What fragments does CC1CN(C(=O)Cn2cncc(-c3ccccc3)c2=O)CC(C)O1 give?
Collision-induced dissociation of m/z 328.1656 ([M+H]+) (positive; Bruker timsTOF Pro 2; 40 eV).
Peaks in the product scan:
91.055, 11
114.092, 19
118.066, 39
128.108, 100
130.066, 15
157.077, 11
185.072, 29
213.067, 13
